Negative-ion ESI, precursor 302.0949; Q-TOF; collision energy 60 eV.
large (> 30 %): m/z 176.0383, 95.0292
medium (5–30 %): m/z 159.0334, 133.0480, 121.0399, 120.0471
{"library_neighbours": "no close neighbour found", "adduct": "[M-H]-", "formula": "C15H14FN3O3", "precursor_ion": "C15H13FN3O3-", "smiles": "NC(=O)C1CCC1C(=O)Nc1cc(-c2ccc(F)cc2)on1", "name": "N1-[5-(4-fluorophenyl)-1,2-oxazol-3-yl]cyclobutane-1,2-dicarboxamide"}
